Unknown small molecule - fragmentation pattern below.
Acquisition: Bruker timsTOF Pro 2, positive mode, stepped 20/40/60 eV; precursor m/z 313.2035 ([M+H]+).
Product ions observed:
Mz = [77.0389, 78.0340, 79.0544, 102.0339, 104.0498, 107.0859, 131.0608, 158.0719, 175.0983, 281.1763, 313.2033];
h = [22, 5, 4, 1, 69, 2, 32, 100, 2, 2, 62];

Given [M+H]+, one obtains M = 313.2035 - 1.0073 = 312.1962 Da.
The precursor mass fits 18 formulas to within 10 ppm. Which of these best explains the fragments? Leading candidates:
C15H25FN4O2 +0.2 ppm, 43%
C16H29N2O2P -1.4 ppm, 43%
C18H24N4O +3.9 ppm, 99%
C11H21FN10 +8.8 ppm, 57%
Top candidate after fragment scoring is C18H24N4O at +3.9 ppm with RDBE 9.
Assigned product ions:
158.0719 C9H8N3+, loss of C9H17NO
104.0498 C7H6N+, loss of C11H19N3O
79.0544 C6H7+, loss of C12H18N4O
77.0389 C6H5+, loss of C12H20N4O; phenyl
Q: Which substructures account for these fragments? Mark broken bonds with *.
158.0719 *Cc1ccc(-n2cncn2)cc1
104.0498 *NCc1ccc(*)cc1
79.0544 *c1ccc(*)cc1
77.0389 *c1ccc(*)cc1
Best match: (3aR,5S,6aS)-5-methoxy-N-{[4-(1H-1,2,4-triazol-1-yl)phenyl]methyl}-octahydropentalen-2-amine (C18H24N4O), SMILES C1C(NCc2ccc(-n3cncn3)cc2)CC2CC(OC)CC12
